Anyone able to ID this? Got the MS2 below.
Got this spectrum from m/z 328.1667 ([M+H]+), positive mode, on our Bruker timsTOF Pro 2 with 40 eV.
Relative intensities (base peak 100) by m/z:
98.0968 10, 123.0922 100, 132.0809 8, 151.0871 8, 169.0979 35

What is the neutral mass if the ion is [M+H]+? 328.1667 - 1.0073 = 327.1594 Da.
Exam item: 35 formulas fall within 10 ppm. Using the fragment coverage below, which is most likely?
C15H22FN3O4 0.0 ppm, 100%
C11H21N9OS +1.4 ppm, 100%
C18H21N3O3 +3.5 ppm, 100%
Equal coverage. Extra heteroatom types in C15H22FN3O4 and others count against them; C18H21N3O3 stands (+3.5 ppm, RDBE 10).
Top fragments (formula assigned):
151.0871 C8H11N2O+, loss of C10H11NO2
132.0809 C9H10N+, loss of C9H12N2O3
123.0922 C7H11N2+, loss of C11H11NO3
Structural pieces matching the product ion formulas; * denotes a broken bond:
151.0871 *C(=O)Cc1c(C)nn(C)c1C
132.0809 *C1Cc2ccccc2CN1*
123.0922 *Cc1c(C)nn(C)c1C
The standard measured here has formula C18H21N3O3 and structure Cc1nn(C)c(C)c1CC(=O)N1Cc2ccccc2CC1C(=O)O.
